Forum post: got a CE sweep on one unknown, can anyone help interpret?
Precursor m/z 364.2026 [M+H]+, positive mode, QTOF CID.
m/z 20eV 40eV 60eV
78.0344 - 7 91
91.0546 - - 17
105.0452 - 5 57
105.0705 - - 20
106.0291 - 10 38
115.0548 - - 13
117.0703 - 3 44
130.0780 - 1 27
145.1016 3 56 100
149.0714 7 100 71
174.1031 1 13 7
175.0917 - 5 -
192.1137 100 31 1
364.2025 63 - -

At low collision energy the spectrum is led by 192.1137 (C10H14N3O+); at high energy, 145.1016 (C11H13+) takes over.
1. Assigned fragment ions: 192.1137 C10H14N3O+, 174.1031 C10H12N3+, 149.0714 C8H9N2O+, 145.1016 C11H13+, 130.0780 C10H10+, 117.0703 C9H9+, 115.0548 C9H7+, 106.0291 C6H4NO+
2. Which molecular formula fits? C22H25N3O2
3. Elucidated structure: C1CN(C(=O)c2ccccn2)CCN1C(=O)Cc1ccc2c(c1)CCCC2
